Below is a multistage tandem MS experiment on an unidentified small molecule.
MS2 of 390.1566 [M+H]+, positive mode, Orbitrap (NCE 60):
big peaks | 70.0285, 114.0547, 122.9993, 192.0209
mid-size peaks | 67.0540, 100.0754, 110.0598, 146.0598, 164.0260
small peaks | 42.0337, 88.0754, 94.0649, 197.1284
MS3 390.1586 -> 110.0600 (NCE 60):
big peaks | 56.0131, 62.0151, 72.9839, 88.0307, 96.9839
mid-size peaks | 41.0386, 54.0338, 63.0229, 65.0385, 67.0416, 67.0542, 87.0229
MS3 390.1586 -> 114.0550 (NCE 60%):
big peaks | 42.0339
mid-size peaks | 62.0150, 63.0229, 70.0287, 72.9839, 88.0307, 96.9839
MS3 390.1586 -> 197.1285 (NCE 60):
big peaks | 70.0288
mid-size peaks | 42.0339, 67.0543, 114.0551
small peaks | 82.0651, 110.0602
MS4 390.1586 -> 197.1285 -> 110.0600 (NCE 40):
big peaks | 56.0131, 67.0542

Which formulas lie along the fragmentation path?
C20H25ClN3O3+ -(C14H17ClN2O2)-> C6H8NO+
C20H25ClN3O3+ -(C15H17ClN2O)-> C5H8NO2+
C20H25ClN3O3+ -(C10H8ClNO)-> C10H17N2O2+ -(C4H9NO)-> C6H8NO+
formula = C20H24ClN3O3
smiles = Cn1c(C(=O)N2CCCC(C(=O)N3CCOCC3)C2)c(Cl)c2ccccc21
